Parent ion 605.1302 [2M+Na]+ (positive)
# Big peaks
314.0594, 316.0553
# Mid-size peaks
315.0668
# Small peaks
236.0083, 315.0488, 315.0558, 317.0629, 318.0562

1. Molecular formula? C12H18ClNO3S
2. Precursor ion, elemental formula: C24H36Cl2N2NaO6S2+
3. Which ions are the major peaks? 314.0594 C12H18ClNNaO3S+
4. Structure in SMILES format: CCC(C)NS(=O)(=O)c1cc(Cl)c(C)cc1OC
5. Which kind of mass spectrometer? Bruker timsTOF Pro 2
6. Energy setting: 40 eV
7. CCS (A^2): 241.6
